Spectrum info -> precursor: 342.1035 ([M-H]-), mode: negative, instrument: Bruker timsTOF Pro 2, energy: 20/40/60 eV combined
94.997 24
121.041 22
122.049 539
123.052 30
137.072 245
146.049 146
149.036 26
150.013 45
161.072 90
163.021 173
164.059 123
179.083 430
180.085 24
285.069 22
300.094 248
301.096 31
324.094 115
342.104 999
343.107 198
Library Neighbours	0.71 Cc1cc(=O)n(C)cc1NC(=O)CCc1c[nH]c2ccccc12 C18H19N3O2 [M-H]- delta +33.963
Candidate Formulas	C16H17N5O2S (+1.4 ppm), C18H18ClN3O2 (+5.9 ppm), C8H16ClF2N9O2 (+7.1 ppm), C13H19Cl2N7 (+8.4 ppm); 71 CHNOPSFCl formulas within 10 ppm
Formula	C16H17N5O2S
Fragments	324.094 C16H14N5OS-; 300.094 C14H14N5OS-; 179.083 C9H11N2O2-; 161.072 C9H9N2O-; 137.072 C7H9N2O-
Neutral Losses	H2O (water) to 324.094, C2H2O (ketene) to 300.094
Groups	amide; methoxy; aniline nitrogen; benzene ring; thiophene
Smiles	COc1ccc(NC(C)=O)c(NCc2nc(-c3cccs3)n[nH]2)c1
